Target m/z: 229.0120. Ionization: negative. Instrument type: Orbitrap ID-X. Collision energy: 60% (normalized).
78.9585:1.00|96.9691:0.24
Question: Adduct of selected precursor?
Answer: [M-H]-
Question: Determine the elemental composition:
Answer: C5H11O8P
Question: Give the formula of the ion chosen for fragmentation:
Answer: C5H10O8P-
Question: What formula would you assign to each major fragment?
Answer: 96.9691 H2O4P-; 78.9585 O3P-
Question: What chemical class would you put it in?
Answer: Organooxygen compounds / Carbohydrates and carbohydrate conjugates
Question: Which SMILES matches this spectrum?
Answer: O=CC(O)C(O)C(O)COP(=O)(O)O
Question: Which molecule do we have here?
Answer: ribose-5-phosphate
